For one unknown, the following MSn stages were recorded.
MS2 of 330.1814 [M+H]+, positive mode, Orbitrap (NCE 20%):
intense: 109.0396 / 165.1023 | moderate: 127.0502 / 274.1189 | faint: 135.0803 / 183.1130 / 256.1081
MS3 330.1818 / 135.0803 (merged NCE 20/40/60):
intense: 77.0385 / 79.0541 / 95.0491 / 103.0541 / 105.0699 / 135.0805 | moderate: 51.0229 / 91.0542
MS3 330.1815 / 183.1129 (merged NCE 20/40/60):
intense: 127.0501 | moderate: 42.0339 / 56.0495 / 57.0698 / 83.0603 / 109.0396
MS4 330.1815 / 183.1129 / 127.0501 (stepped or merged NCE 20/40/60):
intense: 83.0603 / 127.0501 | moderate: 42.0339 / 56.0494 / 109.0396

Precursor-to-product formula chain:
C18H24N3O3+, minus C9H13N3O2 gives C9H11O+
Question: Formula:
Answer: C18H23N3O3
Question: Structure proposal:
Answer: Cc1c(C(=O)NCC(C(=O)O)c2ccccc2)cnn1C(C)(C)C
